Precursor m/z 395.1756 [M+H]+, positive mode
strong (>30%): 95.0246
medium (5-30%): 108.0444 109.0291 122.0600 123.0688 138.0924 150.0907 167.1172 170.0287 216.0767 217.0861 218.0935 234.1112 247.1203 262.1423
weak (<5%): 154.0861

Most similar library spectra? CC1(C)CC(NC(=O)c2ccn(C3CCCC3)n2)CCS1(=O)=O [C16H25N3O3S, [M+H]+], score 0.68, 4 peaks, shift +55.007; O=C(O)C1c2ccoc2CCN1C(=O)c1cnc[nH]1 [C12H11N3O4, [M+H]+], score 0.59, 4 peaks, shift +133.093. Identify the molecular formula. C18H26N4O4S. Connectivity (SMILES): CN(C)C(=O)C1CCS(=O)(=O)C12CN(C(=O)c1ccnn1C1CCCC1)C2. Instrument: Bruker timsTOF Pro 2. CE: 40 eV. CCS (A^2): 289.4.
